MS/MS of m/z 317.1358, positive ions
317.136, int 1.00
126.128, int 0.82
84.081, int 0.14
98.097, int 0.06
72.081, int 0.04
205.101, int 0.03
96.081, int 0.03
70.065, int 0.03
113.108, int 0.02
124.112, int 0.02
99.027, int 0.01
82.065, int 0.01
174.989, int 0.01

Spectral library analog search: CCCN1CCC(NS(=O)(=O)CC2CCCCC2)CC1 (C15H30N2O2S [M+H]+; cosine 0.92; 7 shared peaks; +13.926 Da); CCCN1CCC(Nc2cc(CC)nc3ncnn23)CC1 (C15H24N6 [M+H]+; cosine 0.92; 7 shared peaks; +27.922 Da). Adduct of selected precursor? [M+H]+. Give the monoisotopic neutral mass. 316.1279. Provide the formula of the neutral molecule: C14H24N2O2S2. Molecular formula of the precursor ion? C14H25N2O2S2+. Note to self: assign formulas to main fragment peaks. 126.128 C8H16N+, 98.097 C6H12N+, 84.081 C5H10N+, 72.081 C4H10N+. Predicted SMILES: C1CC(NS(=O)(=O)c2ccc(CC)s2)CCN1CCC. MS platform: Bruker timsTOF Pro 2. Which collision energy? 20/40/60 eV combined. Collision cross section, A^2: 172.7.
